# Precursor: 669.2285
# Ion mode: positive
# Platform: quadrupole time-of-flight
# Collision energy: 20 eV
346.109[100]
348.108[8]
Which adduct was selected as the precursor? [2M+Na]+
Deduce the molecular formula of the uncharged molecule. C16H21NO4S
Fragmentation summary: 346.109 C16H21NNaO4S+
